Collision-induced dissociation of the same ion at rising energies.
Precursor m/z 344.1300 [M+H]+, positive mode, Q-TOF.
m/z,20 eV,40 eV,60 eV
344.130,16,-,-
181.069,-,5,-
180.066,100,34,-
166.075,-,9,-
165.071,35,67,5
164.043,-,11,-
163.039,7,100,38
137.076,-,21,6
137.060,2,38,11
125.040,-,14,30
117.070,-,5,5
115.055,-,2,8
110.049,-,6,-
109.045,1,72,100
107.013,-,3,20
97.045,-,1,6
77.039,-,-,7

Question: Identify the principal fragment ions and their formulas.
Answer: 165.071 C10H10FO+; 163.039 C9H7O3+; 137.076 C9H10F+; 137.060 C8H9O2+; 125.040 C7H6FO+; 109.045 C7H6F+; 107.013 C6H3O2+
Question: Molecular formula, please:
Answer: C19H18FNO4
Question: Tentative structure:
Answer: O=C(NC1CCCOc2ccc(F)cc21)c1cccc2c1OCCO2
